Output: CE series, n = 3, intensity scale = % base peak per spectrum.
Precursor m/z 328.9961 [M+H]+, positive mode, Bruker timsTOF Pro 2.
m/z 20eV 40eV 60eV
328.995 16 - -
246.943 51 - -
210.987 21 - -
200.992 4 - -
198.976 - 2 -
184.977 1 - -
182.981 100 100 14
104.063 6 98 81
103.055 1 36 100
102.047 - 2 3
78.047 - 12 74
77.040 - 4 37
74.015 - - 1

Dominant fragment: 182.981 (C8H8Br+) at low energy, 103.055 (C8H7+) at high energy.
Fragments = 246.943 C8H8BrO2S+; 182.981 C8H8Br+; 104.063 C8H8+; 103.055 C8H7+; 77.040 C6H5+
Formula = C12H13BrN2O2S
Smiles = Cc1ccn(S(=O)(=O)c2cc(Br)c(C)cc2C)n1
